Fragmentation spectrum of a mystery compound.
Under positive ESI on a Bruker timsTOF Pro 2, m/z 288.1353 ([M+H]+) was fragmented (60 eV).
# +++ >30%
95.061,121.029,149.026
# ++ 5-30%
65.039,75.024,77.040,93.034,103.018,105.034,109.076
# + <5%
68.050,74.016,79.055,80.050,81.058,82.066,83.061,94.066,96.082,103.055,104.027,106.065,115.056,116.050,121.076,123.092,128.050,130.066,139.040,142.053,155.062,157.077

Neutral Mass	287.1270
Formula	C15H17N3O3
Groups	carboxylic acid; amide; benzene ring; pyrazole
Smiles	n1(C)cc(CCCNC(=O)c2cccc(C(=O)O)c2)cn1
Name	3-{[3-(1-methyl-1H-pyrazol-4-yl)propyl]carbamoyl}benzoic acid
